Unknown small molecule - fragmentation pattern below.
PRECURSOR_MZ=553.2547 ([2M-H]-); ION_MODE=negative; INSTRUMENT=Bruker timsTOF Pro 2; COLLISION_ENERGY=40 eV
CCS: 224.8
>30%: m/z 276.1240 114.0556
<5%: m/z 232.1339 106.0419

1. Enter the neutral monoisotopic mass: 277.1314
2. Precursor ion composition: C30H37N2O8-
3. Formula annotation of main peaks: 276.1240 C15H18NO4-; 114.0556 C5H8NO2-
4. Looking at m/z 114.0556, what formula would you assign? C5H8NO2-
5. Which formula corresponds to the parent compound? C15H19NO4
6. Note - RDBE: 7
7. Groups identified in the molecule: carboxylic acid, amide, benzene ring, pyrrolidine
8. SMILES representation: c1cc(CC(=O)N2CCC(C(=O)O)C2)ccc1OCC
